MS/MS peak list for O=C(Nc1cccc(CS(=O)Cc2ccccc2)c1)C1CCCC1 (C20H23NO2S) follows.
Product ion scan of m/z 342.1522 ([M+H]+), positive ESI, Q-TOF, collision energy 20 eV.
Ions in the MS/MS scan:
{91.0546 <5>[C7H7+]  196.1126 <8>  202.1234 <100>[C13H16NO+]  228.0846 <2>[C14H14NS+]  234.0956 <2>[C13H16NOS+]  246.0953 <2>[C14H16NOS+]  292.1704 <18>  324.1415 <2>[C20H22NOS+]  342.1522 <12>[C20H24NO2S+]}
CCS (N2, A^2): 183.2
